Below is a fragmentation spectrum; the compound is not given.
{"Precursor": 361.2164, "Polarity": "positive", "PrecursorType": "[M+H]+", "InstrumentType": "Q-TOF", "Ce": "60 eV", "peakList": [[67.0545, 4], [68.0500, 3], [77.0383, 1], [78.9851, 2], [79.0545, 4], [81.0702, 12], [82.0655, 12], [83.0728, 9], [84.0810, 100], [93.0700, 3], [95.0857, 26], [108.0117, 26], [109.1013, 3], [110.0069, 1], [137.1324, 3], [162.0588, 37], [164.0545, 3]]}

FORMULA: C17H32N2O4S
GROUPS: amide, alcohol, sulfonamide, piperidine
SMILES: CC1CC(C)(C)CC(CO)(NC(=O)C2CCN(S(C)(=O)=O)CC2)C1
NAME: N-[1-(hydroxymethyl)-3,3,5-trimethylcyclohexyl]-1-methanesulfonylpiperidine-4-carboxamide
